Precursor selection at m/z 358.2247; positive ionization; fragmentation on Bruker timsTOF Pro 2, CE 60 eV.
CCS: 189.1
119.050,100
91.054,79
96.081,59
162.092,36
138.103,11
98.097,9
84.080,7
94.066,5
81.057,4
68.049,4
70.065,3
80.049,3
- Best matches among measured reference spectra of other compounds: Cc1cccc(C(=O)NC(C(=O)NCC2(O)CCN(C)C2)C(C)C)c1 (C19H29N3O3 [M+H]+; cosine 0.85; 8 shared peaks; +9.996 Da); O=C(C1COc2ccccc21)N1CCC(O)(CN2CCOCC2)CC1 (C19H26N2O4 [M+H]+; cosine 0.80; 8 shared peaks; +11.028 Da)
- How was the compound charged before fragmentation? [M+H]+
- Formula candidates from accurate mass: C14H30F3N5S (+0.1 ppm), C19H27N5O2 (+2.7 ppm), C15H33ClFN3O3 (-5.7 ppm), C16H28F5N3 (-8.2 ppm), C13H32ClN5O4 (+8.8 ppm); 29 CHNOPSFCl formulas within 10 ppm
- What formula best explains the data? C19H27N5O2
- Seeing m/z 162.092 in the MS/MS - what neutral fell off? C9H16N4O
- Do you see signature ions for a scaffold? 91.054 = benzyl/tropylium, 84.080 = tetrahydropyridinium (piperidine type)
- What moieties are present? amide; tertiary amine; benzene ring; piperidine
- Inferred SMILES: Cc1nc(CN2CCCC(NC(=O)c3ccccc3CN(C)C)C2)no1
- Name: 2-[(dimethylamino)methyl]-N-{1-[(5-methyl-1,2,4-oxadiazol-3-yl)methyl]piperidin-3-yl}benzamide
